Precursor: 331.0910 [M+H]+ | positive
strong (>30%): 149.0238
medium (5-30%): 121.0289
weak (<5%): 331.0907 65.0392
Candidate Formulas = C10H23N2O4PS2 (+0.1 ppm), C14H13F3N2O4 (+3.0 ppm), C12H15F5N2OS (+3.6 ppm), C22H12F2O (-5.7 ppm), C12H13ClF2N6O (+9.0 ppm); 84 CHNOPSFCl formulas within 10 ppm
Formula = C14H13F3N2O4
Fragments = 149.0238 C8H5O3+; 121.0289 C7H5O2+
Rdbe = 8
Smiles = NC(=O)C1CN(C(=O)c2ccc3c(c2)OCO3)CC1C(F)(F)F
Name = (3S,4S)-1-(1,3-dioxaindane-5-carbonyl)-4-(trifluoromethyl)pyrrolidine-3-carboxamide
Instrument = Bruker timsTOF Pro 2
Collision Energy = 20/40/60 eV combined
Ccs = 166.8
